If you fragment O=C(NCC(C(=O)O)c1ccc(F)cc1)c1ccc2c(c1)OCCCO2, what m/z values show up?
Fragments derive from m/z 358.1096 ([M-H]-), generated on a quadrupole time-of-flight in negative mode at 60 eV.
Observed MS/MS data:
149.061 (100), 192.067 (54), 108.022 (27), 121.030 (7), 77.041 (3)
CCS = 191.7
